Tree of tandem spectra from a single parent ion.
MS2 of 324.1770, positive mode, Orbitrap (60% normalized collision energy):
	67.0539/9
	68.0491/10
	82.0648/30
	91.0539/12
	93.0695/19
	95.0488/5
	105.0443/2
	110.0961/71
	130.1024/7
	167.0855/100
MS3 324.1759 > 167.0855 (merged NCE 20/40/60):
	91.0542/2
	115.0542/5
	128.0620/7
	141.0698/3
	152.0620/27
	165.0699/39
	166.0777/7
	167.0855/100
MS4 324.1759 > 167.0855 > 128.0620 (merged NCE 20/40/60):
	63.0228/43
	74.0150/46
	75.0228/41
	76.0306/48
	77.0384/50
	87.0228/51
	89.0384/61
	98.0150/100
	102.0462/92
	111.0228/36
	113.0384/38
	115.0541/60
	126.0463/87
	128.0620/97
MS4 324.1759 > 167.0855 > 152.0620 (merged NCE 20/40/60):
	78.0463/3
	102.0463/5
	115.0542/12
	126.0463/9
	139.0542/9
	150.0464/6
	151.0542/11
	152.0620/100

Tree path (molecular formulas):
C21H23FNO+ -(C8H12FNO)-> C13H11+ -(C3H3)-> C10H8+
C21H23FNO+ -(C8H12FNO)-> C13H11+ -(CH3)-> C12H8+
1. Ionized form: [M+H]+
2. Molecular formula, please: C21H22FNO
3. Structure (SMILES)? O=C(Cc1ccc(-c2ccccc2)cc1)N1C2CCC1CC(F)C2
